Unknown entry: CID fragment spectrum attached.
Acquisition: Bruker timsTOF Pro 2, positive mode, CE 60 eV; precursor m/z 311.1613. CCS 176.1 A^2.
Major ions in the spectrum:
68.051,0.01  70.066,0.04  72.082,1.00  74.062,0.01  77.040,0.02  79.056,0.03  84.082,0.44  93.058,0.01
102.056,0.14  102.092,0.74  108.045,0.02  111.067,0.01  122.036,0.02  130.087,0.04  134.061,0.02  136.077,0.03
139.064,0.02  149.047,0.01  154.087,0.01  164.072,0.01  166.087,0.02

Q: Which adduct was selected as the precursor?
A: [M+H]+
Q: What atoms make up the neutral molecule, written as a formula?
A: C15H22N2O5
Q: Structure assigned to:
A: 2-({[(3,5-dimethoxyphenyl)carbamoyl]methyl}(methyl)amino)butanoic acid
Q: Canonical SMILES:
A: CCC(C(=O)O)N(C)CC(=O)Nc1cc(OC)cc(OC)c1
